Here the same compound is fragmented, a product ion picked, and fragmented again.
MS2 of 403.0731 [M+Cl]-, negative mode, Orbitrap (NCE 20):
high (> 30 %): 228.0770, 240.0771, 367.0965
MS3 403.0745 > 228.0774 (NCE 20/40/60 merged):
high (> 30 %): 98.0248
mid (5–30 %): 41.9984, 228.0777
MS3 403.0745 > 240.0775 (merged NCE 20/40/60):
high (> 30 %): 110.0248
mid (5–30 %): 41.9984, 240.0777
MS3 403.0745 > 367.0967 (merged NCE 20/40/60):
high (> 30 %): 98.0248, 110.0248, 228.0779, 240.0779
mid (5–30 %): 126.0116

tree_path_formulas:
C19H17Cl2N4O2- -(C7H7Cl2N)-> C12H10N3O2-
C19H17Cl2N4O2- -(C6H7Cl2N)-> C13H10N3O2-
C19H17Cl2N4O2- -(ClH)-> C19H16ClN4O2-
1. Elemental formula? C19H17ClN4O2
2. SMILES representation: O=C(NCc1nc2ccccc2[nH]1)C1CC(=O)N(c2ccc(Cl)cc2)C1
3. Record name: N-[(1H-1,3-benzodiazol-2-yl)methyl]-1-(4-chlorophenyl)-5-oxopyrrolidine-3-carboxamide
